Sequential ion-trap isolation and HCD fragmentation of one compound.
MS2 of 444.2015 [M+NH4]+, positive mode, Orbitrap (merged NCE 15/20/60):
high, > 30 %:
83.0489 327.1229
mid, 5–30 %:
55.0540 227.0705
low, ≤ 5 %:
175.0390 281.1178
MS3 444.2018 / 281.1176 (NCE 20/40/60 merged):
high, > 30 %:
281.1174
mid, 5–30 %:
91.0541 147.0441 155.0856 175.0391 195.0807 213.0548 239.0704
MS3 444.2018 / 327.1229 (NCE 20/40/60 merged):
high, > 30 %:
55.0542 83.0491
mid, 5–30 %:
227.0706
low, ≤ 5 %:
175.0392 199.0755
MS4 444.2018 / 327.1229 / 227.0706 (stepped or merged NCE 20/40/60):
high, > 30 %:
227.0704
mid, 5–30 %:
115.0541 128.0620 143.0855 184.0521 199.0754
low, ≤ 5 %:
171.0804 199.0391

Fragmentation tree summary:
C24H30NO7+, minus C6H13NO4 gives C18H17O3+
C24H30NO7+, minus C5H11NO2 gives C19H19O5+, minus C5H8O2 gives C14H11O3+
Formula: C24H26O7
Class: Phenylpropanoids and polyketides > Coumarins and derivatives > Pyranocoumarins
Smiles: CC(C)=CC(=O)OC1c2c(ccc3ccc(=O)oc23)OC(C)(C)C1OC(=O)C=C(C)C
Name: [8,8-dimethyl-9-(3-methylbut-2-enoyloxy)-2-oxo-9,10-dihydropyrano[2,3-f]chromen-10-yl] 3-methylbut-2-enoate
